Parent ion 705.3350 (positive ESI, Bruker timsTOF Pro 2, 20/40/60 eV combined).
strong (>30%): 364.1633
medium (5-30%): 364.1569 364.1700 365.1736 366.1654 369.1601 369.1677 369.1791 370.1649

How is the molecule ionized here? [2M+Na]+. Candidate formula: C19H23N3O3. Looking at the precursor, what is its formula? C38H46N6NaO6+.
